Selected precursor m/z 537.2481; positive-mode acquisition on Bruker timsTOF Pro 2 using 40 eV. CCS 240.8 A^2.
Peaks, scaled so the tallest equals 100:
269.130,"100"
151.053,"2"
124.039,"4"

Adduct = [2M+H]+
Formula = C16H16N2O2
Groups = amide; benzene ring; pyridine; pyrrolidine
Smiles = O=C(c1cncc(O)c1)N1CCC(c2ccccc2)C1
Name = 5-(3-phenylpyrrolidine-1-carbonyl)pyridin-3-ol
